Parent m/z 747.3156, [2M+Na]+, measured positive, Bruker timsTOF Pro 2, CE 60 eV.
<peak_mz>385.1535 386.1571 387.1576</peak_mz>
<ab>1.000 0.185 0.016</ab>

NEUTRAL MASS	362.1630
FORMULA	C22H22N2O3
